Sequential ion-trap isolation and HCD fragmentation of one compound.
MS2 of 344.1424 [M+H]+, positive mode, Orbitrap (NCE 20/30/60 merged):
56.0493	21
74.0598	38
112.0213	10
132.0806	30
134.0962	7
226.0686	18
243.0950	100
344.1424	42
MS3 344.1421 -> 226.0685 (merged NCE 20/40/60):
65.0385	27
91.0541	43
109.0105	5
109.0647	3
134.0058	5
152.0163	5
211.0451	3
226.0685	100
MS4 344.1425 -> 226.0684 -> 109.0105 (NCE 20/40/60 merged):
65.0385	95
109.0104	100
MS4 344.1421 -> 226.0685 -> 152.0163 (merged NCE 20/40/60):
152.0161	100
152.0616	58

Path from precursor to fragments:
C18H22N3O2S+ -(C4H10N2O2)-> C14H12NS+ -(C8H7N)-> C6H5S+
MolecularFormula: C18H21N3O2S. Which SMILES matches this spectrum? N1=C(c2ccc(C)cc2)CC(c2cccs2)N1C(=O)CNCCO.
